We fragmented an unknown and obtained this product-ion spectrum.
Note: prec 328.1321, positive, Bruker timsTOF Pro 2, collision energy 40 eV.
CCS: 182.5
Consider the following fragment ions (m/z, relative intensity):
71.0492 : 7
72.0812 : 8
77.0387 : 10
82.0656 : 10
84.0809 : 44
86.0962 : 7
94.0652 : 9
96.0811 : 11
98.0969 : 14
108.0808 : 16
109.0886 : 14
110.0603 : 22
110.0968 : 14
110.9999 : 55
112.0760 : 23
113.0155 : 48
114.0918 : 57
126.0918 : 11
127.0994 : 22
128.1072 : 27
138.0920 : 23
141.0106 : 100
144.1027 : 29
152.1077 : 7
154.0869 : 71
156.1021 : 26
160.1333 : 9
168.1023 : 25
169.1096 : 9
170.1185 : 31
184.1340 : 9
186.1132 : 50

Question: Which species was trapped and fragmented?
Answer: [M+H]+
Question: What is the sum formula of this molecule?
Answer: C16H22ClNO4
Question: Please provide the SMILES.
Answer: COCC1CN(C(=O)COc2ccc(Cl)cc2)CC(C)(C)O1
